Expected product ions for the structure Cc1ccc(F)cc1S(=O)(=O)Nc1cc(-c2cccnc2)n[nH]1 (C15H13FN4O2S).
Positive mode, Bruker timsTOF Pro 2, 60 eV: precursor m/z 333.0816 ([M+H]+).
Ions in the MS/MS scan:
131.061 100
104.050 71
79.042 24
160.075 19
159.067 17 C8H7N4+
78.034 3 C5H4N+
Ion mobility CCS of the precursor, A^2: 181.2
